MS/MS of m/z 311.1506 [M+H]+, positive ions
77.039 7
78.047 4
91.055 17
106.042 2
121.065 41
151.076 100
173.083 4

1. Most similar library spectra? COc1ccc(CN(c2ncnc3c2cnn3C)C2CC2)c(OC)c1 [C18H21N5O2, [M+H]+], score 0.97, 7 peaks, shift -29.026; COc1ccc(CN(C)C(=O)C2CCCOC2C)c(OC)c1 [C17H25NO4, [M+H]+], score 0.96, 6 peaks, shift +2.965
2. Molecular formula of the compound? C17H18N4O2
3. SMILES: c1(OC)ccc(CN(C)c2ccc3nccnc3n2)c(OC)c1
4. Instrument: Bruker timsTOF Pro 2
5. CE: 20/40/60 eV combined
6. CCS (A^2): 169.6
